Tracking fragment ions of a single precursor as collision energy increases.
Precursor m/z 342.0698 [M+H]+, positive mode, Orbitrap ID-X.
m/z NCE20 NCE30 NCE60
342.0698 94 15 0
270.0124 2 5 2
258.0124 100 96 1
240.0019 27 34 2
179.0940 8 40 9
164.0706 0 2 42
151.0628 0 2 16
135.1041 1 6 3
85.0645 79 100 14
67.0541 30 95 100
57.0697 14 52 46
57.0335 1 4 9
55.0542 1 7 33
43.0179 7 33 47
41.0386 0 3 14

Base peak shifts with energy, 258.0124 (C10H13BrNO2+) first, then 67.0541 (C5H7+) at the top of the ramp.
Question: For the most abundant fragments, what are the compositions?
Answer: 258.0124 C10H13BrNO2+; 240.0019 C10H11BrNO+; 179.0940 C10H13NO2+; 85.0645 C5H9O+; 67.0541 C5H7+; 57.0697 C4H9+; 55.0542 C4H7+; 43.0179 C2H3O+
Question: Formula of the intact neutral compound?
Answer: C15H20BrNO3
Question: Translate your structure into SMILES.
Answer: CCN(c1cc(Br)cc(C(=O)O)c1C)C1CCOCC1
